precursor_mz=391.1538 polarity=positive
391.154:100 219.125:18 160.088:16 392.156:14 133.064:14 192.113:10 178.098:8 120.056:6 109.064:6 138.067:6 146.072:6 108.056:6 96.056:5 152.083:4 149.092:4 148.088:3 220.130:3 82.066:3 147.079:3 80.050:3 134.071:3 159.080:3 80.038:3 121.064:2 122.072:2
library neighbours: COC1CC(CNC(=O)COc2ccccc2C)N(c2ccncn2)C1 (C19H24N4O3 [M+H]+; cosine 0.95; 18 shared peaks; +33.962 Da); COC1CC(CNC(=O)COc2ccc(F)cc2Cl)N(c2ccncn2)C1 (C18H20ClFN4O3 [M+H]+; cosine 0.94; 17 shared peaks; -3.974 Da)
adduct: [M+H]+
candidate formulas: C10H16F6N10 (+0.4 ppm), C19H23ClN4O3 (+1.7 ppm), C13H24F2N2O9 (+3.9 ppm), C15H27N4O4PS (-6.5 ppm); 136 CHNOPSFCl formulas within 10 ppm
formula: C19H23ClN4O3
fragments: 219.125 C11H15N4O+; 160.088 C9H10N3+; 133.064 C9H9O+
smiles: COC1CC(CNC(=O)COc2ccc(Cl)cc2C)N(c2ccncn2)C1
instrument: Bruker timsTOF Pro 2
collision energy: 20/40/60 eV combined
ccs: 191.9
